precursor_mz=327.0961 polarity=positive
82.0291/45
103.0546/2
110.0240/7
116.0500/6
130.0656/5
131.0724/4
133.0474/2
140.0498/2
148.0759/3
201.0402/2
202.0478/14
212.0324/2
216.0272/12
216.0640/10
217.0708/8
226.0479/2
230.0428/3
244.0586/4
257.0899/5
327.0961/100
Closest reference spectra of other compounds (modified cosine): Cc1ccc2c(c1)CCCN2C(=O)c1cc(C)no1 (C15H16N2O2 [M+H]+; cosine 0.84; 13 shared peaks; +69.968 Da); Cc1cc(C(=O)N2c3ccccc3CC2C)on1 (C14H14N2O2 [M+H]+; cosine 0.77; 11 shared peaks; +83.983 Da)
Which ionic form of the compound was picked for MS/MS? [M+H]+
Neutral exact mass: 326.0878
Neutral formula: C15H13F3N2O3
Peak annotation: 217.0708 C10H10F3NO+; 216.0640 C10H9F3NO+; 216.0272 C9H5F3NO2+; 202.0478 C9H7F3NO+; 82.0291 C4H4NO+
Name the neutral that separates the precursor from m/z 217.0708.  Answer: C5H4NO2
Rings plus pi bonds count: 9
functional_groups: amide, benzene ring, trifluoromethyl
SMILES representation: Cc1cc(C(=O)N2CCCc3cc(OC(F)(F)F)ccc32)on1
Compound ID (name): 1-(3-methyl-1,2-oxazole-5-carbonyl)-6-(trifluoromethoxy)-1,2,3,4-tetrahydroquinoline
Instrument: Bruker timsTOF Pro 2
Energy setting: 20/40/60 eV combined
CCS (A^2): 168.5
